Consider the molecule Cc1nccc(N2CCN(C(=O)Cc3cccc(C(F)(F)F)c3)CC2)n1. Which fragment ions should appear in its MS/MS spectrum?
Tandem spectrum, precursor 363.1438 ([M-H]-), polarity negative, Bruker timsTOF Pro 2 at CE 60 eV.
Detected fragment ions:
Intense: [108.058; 165.015; 185.023]
Moderate: [95.060; 145.010; 145.075; 159.043; 165.021; 185.039]
CCS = 191.4
